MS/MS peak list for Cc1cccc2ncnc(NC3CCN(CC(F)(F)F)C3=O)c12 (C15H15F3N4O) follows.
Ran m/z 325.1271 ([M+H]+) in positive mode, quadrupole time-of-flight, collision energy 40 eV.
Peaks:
ABUNDANT (> 30 %): 186.104 | LESS ABUNDANT (5–30 %): 112.038 / 170.072 | LOW ABUNDANCE (≤ 5 %): 145.077 / 157.065 / 159.092 / 198.104 / 325.128
CCS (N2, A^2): 169.3
